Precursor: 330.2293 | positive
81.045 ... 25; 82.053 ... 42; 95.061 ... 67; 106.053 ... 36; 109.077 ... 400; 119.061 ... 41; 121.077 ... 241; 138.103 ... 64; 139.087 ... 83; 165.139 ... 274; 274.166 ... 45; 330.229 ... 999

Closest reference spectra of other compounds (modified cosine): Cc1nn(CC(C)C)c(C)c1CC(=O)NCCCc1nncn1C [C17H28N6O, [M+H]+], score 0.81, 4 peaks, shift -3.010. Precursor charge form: [M+H]+. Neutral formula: C18H27N5O. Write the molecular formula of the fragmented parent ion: C18H28N5O+. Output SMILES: c1(CC(=O)NC2CCc3nccn3C2)c(C)nn(CC(C)C)c1C. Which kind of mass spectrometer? Bruker timsTOF Pro 2. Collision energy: stepped 20/40/60 eV. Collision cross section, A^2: 185.3.
